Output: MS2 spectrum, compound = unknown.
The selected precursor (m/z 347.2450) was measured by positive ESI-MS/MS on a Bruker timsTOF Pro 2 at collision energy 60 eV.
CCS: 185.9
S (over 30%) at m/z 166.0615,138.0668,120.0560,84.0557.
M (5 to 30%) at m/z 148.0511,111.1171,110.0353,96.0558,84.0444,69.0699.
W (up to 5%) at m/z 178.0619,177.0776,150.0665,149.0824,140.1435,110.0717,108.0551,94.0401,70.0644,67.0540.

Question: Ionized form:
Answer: [M+H]+
Question: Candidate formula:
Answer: C19H30N4O2
Question: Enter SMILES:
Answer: N(C(=O)C1CC(=O)N(C2CCCC(C)C2C)C1)c1ccnn1C(C)C
